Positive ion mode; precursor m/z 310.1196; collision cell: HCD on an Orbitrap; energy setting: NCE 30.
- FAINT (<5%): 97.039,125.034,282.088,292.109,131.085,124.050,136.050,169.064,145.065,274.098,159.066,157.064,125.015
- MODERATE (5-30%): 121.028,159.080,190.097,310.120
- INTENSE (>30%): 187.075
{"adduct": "[M+H]+", "neutral_mass": "309.1113", "formula": "C17H15N3O3", "precursor_ion": "C17H16N3O3+", "neutral_losses": "C2H4 (ethylene) to 282.088", "rdbe": "12", "smiles": "O=C1CC2(CCN(C(=O)c3cnccn3)C2)Oc2ccccc21"}
